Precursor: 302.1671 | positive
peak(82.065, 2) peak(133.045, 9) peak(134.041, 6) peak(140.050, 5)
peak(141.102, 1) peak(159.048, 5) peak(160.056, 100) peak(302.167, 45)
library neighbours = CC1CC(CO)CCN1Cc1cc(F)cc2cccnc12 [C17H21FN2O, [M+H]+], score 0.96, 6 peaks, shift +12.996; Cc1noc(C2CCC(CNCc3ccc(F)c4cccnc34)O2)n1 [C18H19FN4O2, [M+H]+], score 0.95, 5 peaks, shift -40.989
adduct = [M+H]+
candidate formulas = C17H20FN3O (+2.6 ppm), C7H21F2N9S (-3.5 ppm), C12H26F2NO3P (-6.7 ppm), C14H24FN3OS (-8.6 ppm); 20 CHNOPSFCl formulas within 10 ppm
formula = C17H20FN3O
fragments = 160.056 C10H7FN+, 159.048 C10H6FN+, 140.050 C10H6N+
smiles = NC(=O)CC1CCN(Cc2ccc(F)c3cccnc23)CC1
instrument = Bruker timsTOF Pro 2
collision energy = 20/40/60 eV combined
ccs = 167.7
